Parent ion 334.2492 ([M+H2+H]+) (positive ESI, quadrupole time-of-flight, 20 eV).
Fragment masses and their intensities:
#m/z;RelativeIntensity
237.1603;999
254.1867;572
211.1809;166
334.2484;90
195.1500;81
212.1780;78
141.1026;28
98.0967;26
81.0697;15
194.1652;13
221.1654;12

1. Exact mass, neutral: 331.2260
2. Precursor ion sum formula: C19H32N3O2+
3. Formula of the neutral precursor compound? C19H29N3O2
4. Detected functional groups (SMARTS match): amide; secondary amine; tertiary amine; benzene ring; morpholine
5. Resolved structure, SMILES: CC(C)(CNC(=O)CNC1(c2ccccc2)CC1)N1CCOCC1
